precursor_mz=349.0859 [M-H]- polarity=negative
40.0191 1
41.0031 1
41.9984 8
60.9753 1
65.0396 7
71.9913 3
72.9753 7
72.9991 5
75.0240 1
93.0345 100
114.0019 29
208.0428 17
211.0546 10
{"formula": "C16H18N2O5S", "fragments": "211.0546 C9H11N2O2S-; 208.0428 C10H10NO2S-; 114.0019 C4H4NOS-; 93.0345 C6H5O-; 72.9991 C2H3NS-; 72.9753 C2HOS-; 65.0396 C5H5-; 41.9984 CNO-", "class": "Organic acids and derivatives / Carboxylic acids and derivatives", "np_class": "Amino acids and Peptides; β-lactams; Penicillins", "groups": "carboxylic acid; amide; lactam; thioether; benzene ring", "smiles": "CC1(C)SC2C(NC(=O)COc3ccccc3)C(=O)N2C1C(=O)O", "name": "penicillin v", "instrument": "Orbitrap ID-X, MSn scans merged into one pseudo-MS2", "collision_energy": "NCE 15/20/40/60 merged"}
